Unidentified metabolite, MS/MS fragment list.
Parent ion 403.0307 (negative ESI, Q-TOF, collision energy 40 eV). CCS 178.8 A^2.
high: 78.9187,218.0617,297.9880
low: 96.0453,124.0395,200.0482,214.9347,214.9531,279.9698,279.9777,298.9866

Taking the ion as [M+HCOO]-, the neutral mass is 403.0307 - 44.9982 = 358.0325 Da.
Allowing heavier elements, C14H16BrFN2O3 fits at -0.9 ppm (RDBE 7).
Explained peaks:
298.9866 C11H9BrFN2O2-, loss of C4H8O3
297.9880 C12H10BrFNO2-, loss of C3H7NO3
78.9187 Br-, loss of C15H17FN2O5; bromide
Substructures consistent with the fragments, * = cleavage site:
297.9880 *C1(O)CCCN(C(=O)c2cc(F)cc(Br)c2)C1
Structure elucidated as NC(=O)CC1(O)CCCN(C(=O)c2cc(F)cc(Br)c2)C1; its formula is C14H16BrFN2O3.
